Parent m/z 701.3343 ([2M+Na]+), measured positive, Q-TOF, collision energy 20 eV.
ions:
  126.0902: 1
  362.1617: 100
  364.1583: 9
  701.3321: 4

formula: C17H26ClN3O2
smiles: CC(CO)C(C)NC(=O)NC1CCCN(c2ccccc2Cl)C1
